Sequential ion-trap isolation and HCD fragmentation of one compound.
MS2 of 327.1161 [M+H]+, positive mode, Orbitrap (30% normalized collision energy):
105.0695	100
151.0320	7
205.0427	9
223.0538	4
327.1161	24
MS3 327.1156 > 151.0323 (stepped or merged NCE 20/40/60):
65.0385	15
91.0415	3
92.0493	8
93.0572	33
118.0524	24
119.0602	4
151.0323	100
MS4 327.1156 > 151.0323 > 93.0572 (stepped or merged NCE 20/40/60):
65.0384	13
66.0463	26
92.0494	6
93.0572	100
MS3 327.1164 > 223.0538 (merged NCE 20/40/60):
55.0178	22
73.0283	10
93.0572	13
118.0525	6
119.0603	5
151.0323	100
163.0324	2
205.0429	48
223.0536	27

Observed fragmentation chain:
C18H19N2O2S+ -(C11H12O2)-> C7H7N2S+
C18H19N2O2S+ -(C8H8)-> C10H11N2O2S+
Q: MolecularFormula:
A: C18H18N2O2S
Q: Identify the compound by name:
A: 3-(2-[(2-Phenylethyl)thio]-1H-benzimidazol-1-yl)propanoic acid
Q: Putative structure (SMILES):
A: O=C(O)CCn1c(SCCc2ccccc2)nc2ccccc21
